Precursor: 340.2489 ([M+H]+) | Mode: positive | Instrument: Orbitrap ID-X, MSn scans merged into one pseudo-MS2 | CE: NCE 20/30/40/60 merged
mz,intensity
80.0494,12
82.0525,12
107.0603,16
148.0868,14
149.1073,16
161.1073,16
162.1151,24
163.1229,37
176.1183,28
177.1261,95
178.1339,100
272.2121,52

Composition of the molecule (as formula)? C20H29N5
Q: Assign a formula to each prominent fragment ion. 272.2121 C17H26N3+; 178.1339 C10H16N3+; 177.1261 C10H15N3+
Top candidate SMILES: c1cc(CNC(c2ncc[nH]2)C2CCCCC2)cc(N2CCCC2)n1
